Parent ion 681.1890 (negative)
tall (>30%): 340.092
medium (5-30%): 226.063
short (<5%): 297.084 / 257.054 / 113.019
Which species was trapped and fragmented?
[2M-H]-
Neutral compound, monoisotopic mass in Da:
341.0976
Elemental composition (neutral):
C18H13F2N3O2
Equivalents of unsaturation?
13
Tentative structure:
Cc1cc(=O)[nH]c(-c2cccc(NC(=O)c3ccc(F)c(F)c3)c2)n1
Give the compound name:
3,4-difluoro-N-[3-(4-methyl-6-oxo-1,6-dihydropyrimidin-2-yl)phenyl]benzamide
Which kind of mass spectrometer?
Bruker timsTOF Pro 2
Energy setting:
20/40/60 eV combined
Collision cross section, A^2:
254.8
